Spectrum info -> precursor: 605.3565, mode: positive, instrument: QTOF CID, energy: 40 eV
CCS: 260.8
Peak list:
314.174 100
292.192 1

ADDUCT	[2M+Na]+
FORMULA	C17H25NO3
PRECURSOR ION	C34H50N2NaO6+
